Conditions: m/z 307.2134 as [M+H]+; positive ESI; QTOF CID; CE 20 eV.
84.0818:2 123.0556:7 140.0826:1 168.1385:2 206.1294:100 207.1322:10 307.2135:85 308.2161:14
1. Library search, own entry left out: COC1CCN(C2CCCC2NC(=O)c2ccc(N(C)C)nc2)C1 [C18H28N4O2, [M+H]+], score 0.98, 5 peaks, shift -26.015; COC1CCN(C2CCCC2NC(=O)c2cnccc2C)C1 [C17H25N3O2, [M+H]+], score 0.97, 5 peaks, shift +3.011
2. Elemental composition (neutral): C16H26N4O2
3. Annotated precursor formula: C16H27N4O2+
4. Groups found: amide; methoxy; tertiary amine; pyrrolidine; imidazole
5. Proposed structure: C1CCC(N2CCC(OC)C2)C1NC(=O)CCc1c[nH]cn1
6. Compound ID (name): 3-(1H-imidazol-4-yl)-N-[(1R,2S)-2-(3-methoxypyrrolidin-1-yl)cyclopentyl]propanamide
